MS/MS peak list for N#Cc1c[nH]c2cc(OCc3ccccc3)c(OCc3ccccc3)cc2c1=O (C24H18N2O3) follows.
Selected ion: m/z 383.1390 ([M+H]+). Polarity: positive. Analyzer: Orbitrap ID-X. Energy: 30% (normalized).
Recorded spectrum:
mz_values = { 91.0540, 166.0776, 181.1011, 203.0450, 215.0450, 291.0764, 292.0842, 383.1391 };
intensity_values = { 100, 3, 23, 4, 2, 8, 3, 5 };
ann = ["C7H7+", "", "", "C10H7N2O3+", "C11H7N2O3+", "C17H11N2O3+", "C17H12N2O3+", "C24H19N2O3+"]
